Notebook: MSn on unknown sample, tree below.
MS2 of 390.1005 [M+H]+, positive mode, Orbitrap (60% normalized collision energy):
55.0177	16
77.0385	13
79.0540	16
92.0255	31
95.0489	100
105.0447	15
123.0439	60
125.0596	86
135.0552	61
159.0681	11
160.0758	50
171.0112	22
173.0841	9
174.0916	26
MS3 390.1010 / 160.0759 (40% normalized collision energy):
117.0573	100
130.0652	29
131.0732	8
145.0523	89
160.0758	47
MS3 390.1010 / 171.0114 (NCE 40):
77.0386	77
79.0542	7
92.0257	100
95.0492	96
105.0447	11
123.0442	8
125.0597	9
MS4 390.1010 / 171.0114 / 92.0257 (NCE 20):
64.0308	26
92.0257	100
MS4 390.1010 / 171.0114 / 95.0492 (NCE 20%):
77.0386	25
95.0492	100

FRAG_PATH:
C19H20NO6S+, minus C9H10O5S gives C10H10NO+
C19H20NO6S+, minus C12H13NO3 gives C7H7O3S+, minus CH3O2S gives C6H4O+
C19H20NO6S+, minus C12H13NO3 gives C7H7O3S+, minus CO2S gives C6H7O+
{"formula": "C19H19NO6S", "class": "Indoles and derivatives / Indolyl carboxylic acids and derivatives", "smiles": "COc1ccc(S(=O)(=O)n2cc(CCC(=O)O)c3cc(OC)ccc32)cc1", "name": "Indeglitazar"}
